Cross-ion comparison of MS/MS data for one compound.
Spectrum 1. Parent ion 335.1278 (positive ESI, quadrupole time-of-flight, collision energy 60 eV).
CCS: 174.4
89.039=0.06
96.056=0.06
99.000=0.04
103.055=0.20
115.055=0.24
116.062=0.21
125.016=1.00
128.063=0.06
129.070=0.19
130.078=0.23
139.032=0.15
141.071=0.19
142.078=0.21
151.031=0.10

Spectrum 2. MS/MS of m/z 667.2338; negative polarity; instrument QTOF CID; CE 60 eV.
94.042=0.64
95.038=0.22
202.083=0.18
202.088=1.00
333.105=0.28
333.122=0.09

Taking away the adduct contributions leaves 334.1205 from 335.1278 as [M+H]+, 334.1205 from 667.2338 as [2M-H]-.
{"formula": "C16H19ClN4O2", "fragments": "from the [2M-H]- precursor, 202.088 C12H12NO2-; 94.042 C4H4N3-", "smiles": "CC(NC(=O)C1(c2ccccc2Cl)CCOCC1)c1nc[nH]n1", "name": "4-(2-chlorophenyl)-N-[1-(1H-1,2,4-triazol-3-yl)ethyl]oxane-4-carboxamide"}
